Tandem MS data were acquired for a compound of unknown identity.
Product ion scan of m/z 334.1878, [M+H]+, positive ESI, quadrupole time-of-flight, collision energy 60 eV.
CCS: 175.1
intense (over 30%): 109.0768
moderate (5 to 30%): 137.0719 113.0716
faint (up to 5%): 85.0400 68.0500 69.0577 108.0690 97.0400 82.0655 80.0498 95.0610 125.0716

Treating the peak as [M+H]+ leaves a neutral of 334.1878 - 1.0073 = 333.1805 Da.
Exam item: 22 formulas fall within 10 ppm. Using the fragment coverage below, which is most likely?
C16H23N5O3 +1.3 ppm, 100%
C13H24FN5O4 -2.1 ppm, 100%
C14H28N3O4P -3.7 ppm, 100%
C11H24ClN9O +3.9 ppm, 100%
Coverage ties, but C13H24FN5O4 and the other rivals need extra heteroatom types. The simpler C16H23N5O3 is right (+1.3 ppm; RDBE 8).
My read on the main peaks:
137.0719 C7H9N2O+, loss of C9H15N3O2
113.0716 C5H9N2O+, loss of C11H15N3O2
109.0768 C6H9N2+, loss of C10H15N3O3
Annotation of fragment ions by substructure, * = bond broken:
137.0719 *C(=O)Cc1c(C)n[nH]c1C
113.0716 *Oc1cnn(CC)c1
109.0768 *Cc1c(C)n[nH]c1C
Compound: CCn1cc(OC2COCC2NC(=O)Cc2c(C)n[nH]c2C)cn1; Formula: C16H23N5O3
A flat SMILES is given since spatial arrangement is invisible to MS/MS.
